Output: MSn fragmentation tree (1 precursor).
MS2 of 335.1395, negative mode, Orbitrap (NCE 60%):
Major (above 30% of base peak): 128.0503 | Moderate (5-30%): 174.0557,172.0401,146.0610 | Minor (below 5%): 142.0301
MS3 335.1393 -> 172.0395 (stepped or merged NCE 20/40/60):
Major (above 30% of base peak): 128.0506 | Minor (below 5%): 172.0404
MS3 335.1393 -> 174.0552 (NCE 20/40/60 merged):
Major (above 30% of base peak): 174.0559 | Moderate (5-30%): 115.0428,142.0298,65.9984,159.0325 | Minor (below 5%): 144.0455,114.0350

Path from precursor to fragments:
C20H19N2O3- -(C10H13NO)-> C10H6NO2-
C20H19N2O3- -(C10H11NO)-> C10H8NO2-
Q: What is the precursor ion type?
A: [M-H]-
Q: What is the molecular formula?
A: C20H20N2O3
Q: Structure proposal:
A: COC(=O)c1cn(CC(=O)Nc2cccc(C)c2C)c2ccccc12
Q: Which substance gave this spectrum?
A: methyl1-[2-(2,3-dimethylanilino)-2-oxoethyl]-1H-indole-3-carboxylate
